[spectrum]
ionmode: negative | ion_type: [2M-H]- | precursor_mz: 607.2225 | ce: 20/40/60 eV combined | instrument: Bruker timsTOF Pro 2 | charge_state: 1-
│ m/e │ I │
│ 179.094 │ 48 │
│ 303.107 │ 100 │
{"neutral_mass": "304.1147", "formula": "C12H15F3N4O2", "rdbe": "6", "smiles": "Nc1nc(O)cc(C2CCN(C(=O)CCC(F)(F)F)C2)n1"}
